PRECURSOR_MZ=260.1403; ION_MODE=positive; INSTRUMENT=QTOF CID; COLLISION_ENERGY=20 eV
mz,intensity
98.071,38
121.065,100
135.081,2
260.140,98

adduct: [M+H]+
formula: C14H17N3O2
precursor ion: C14H18N3O2+
fragments: 121.065 C8H9O+; 98.071 C4H8N3+
smiles: COc1ccc(CCC(=O)Nc2cnn(C)c2)cc1
